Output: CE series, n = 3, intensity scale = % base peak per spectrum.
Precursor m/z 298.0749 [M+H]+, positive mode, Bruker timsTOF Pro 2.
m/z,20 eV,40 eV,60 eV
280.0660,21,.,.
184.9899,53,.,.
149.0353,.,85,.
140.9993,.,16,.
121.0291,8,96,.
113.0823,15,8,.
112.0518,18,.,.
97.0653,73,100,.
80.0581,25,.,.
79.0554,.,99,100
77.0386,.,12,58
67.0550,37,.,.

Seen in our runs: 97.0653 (C6H9O+) tops the low-energy scan, 79.0554 (C6H7+) tops the high-energy scan.
Q: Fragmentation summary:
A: 280.0660 C13H14NO4S+, 184.9899 C7H5O4S+, 140.9993 C6H5O2S+, 121.0291 C7H5O2+, 97.0653 C6H9O+, 79.0554 C6H7+, 77.0386 C6H5+, 67.0550 C5H7+
Q: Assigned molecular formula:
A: C13H15NO5S
Q: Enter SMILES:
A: O=C(O)c1ccc(S(=O)(=O)NC2CC3CCC2O3)cc1
Q: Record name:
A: rac-4-{[(1R,2S,4S)-7-oxabicyclo[2.2.1]heptan-2-yl]sulfamoyl}benzoic acid
